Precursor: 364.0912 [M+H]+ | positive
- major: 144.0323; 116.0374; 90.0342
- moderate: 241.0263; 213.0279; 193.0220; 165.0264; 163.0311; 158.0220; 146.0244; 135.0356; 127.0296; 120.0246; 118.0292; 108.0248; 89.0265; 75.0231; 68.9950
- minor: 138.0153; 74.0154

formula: C17H12F3N3O3
smiles: Cc1ccc(O)c(NC(=O)c2ccc(-c3noc(C(F)(F)F)n3)cc2)c1
instrument: Bruker timsTOF Pro 2
collision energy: 60 eV
ccs: 186.6
